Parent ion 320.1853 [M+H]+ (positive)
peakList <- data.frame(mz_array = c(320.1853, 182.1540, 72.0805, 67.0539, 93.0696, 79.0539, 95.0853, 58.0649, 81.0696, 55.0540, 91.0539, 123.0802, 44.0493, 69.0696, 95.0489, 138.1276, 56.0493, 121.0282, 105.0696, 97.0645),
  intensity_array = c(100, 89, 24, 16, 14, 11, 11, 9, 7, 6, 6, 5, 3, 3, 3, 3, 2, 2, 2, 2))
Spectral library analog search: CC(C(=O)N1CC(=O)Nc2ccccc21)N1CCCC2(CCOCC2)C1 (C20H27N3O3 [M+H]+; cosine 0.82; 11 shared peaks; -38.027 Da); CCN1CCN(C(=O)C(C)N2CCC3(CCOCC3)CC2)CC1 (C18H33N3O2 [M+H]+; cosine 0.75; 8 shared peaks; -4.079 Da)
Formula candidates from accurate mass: C16H27F2NOS (-0.4 ppm), C18H25NO4 (-1.0 ppm), C11H22FN7O3 (+3.8 ppm), C15H26FNO5 (-4.6 ppm), C11H22F5N5 (-4.7 ppm); 12 CHNOPSFCl formulas within 5 ppm
Elemental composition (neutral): C18H25NO4
Name: 2-(2-{9-oxa-2-azaspiro[5.5]undecan-2-yl}ethoxy)benzoic acid
SMILES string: O=C(O)c1ccccc1OCCN1CCCC2(CCOCC2)C1
Instrument: Orbitrap ID-X
Collision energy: NCE 20/45/60 merged
